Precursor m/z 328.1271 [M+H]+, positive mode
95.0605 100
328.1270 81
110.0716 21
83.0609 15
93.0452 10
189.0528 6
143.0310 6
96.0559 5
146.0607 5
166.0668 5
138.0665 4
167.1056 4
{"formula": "C15H16F3N3O2", "fragments": "189.0528 C9H8F3O+; 110.0716 C5H8N3+; 95.0605 C5H7N2+; 93.0452 C5H5N2+; 83.0609 C4H7N2+", "groups": "amide; benzene ring; pyrazole; trifluoromethyl", "smiles": "Cc1n[nH]cc1CNC(=O)C(C)Oc1ccccc1C(F)(F)F", "instrument": "Bruker timsTOF Pro 2", "collision_energy": "stepped 20/40/60 eV", "ccs": "175.9"}
